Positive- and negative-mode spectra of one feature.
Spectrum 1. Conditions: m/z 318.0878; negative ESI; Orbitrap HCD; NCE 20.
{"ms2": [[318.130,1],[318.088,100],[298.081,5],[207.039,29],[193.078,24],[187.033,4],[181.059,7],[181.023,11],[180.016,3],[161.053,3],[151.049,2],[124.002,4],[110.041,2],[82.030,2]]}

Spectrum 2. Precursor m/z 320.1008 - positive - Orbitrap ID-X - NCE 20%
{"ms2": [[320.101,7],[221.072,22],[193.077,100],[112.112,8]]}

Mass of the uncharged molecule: 319.0951 from 318.0878 as [M-H]-; 319.0935 from 320.1008 as [M+H]+.
So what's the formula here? C13H13F4N3O2. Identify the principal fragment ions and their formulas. from the [M+H]+ precursor, 221.072 C11H10FN2O2+, 193.077 C10H10FN2O+. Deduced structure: O=C(CN1CCN(c2ccc(F)cc2)C1=O)NCC(F)(F)F.
